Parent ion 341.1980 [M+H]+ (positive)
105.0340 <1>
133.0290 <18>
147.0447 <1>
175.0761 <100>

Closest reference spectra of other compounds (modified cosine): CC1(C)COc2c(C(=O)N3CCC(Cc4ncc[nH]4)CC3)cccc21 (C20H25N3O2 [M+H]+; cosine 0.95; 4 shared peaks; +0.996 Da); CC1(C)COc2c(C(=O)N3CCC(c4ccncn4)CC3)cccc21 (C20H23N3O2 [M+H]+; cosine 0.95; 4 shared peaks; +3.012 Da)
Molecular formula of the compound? C19H24N4O2
Fragment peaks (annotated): 175.0761 C11H11O2+; 133.0290 C8H5O2+
Which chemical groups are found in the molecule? amide; benzene ring; piperidine
Q: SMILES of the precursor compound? CC1(C)COc2c(C(=O)N3CCCC(Cn4cncn4)C3)cccc21
Instrument: Bruker timsTOF Pro 2
Which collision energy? 40 eV
Collision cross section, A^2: 183.1
